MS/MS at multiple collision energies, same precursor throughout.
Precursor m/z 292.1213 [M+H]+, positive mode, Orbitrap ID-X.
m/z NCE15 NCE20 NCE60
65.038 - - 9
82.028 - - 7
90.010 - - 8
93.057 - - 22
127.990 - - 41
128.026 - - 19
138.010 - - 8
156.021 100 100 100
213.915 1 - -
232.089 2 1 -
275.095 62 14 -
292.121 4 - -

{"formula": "C15H18ClN3O", "smiles": "CCn1cc(Cl)cc1C(=O)NCC(N)c1ccccc1"}
